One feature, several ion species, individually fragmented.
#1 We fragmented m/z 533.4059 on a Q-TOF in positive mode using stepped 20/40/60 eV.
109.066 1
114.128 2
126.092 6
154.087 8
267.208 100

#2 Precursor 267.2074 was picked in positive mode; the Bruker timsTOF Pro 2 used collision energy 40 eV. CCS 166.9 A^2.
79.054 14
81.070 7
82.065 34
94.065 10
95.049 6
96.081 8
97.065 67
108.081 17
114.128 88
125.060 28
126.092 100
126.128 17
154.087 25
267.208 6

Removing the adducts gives 266.1993 from 533.4059 as [2M+H]+, 266.2001 from 267.2074 as [M+H]+.
- Neutral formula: C15H26N2O2
- Which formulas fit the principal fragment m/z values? from the [M+H]+ precursor, 126.092 C7H12NO+, 125.060 C7H9O2+, 114.128 C7H16N+, 97.065 C6H9O+, 82.065 C5H8N+
- Assigned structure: C1NCC2(C(=O)N3CCC(C)(C)CC3)COCCC12
